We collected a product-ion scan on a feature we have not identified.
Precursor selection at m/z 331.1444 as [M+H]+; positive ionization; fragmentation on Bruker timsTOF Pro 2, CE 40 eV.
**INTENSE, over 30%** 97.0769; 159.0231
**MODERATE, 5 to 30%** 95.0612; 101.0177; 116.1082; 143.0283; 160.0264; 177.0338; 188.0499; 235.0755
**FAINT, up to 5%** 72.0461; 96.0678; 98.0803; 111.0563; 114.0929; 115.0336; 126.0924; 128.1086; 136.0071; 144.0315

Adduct [M+H]+ -> M = 331.1444 - 1.0073 = 330.1371 Da
Even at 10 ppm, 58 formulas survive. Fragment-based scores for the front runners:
C12H20FN6O2P +0.6 ppm, 94%
C13H22N4O4S +2.9 ppm, 99%
C11H24FN2O6P +4.6 ppm, 95%
C10H20F2N4O6 +6.2 ppm, 95%
Consensus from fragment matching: C13H22N4O4S (+2.9 ppm error, RDBE 5).
Product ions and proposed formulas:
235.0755 C8H15N2O4S+, loss of C5H8N2
188.0499 C6H10N3O2S+, loss of C7H13NO2
143.0283 C5H7N2OS+, loss of C8H16N2O3
116.1082 C6H14NO+, loss of C7H9N3O3S
101.0177 C3H5N2S+, loss of C10H18N2O4
97.0769 C5H9N2+, loss of C8H14N2O4S
95.0612 C5H7N2+, loss of C8H16N2O4S
What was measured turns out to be CCC1CN(C(=O)CNS(=O)(=O)c2cn(C)c(C)n2)CCO1, i.e. C13H22N4O4S.
